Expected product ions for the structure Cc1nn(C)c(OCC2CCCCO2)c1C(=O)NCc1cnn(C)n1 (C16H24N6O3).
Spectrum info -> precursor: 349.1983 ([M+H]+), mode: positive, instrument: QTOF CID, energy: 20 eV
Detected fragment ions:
97.0657:51[C6H9O+] 99.0814:41[C6H11O+] 113.0831:35[C4H9N4+] 141.0668:24[C6H9N2O2+] 233.1153:27[C10H13N6O+] 237.1242:80[C12H17N2O3+] 251.1258:100[C10H15N6O2+] 349.1991:24[C16H25N6O3+]
CCS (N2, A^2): 183.2
